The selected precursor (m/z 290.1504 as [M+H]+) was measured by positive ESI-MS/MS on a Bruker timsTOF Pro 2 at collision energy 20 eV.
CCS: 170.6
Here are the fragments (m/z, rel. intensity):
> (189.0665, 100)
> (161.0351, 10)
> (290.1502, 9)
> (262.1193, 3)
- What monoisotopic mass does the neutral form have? 289.1426
- Formula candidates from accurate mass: C15H19N3O3 (+1.7 ppm), C13H21F2N3S (+2.4 ppm), C10H20ClN7O (+4.6 ppm); 19 CHNOPSFCl formulas within 10 ppm
- Provide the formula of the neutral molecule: C15H19N3O3
- Candidate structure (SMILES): CCOc1nc2ccc(C(=O)NCC3CCCO3)cc2[nH]1
